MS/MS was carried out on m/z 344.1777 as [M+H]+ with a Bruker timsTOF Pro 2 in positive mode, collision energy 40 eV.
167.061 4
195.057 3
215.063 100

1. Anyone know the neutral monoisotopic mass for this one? 343.1696
2. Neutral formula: C19H22FN3O2
3. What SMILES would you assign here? c1ccnc(Nc2ccccc2F)c1C(=O)N1CCOC(CCC)C1
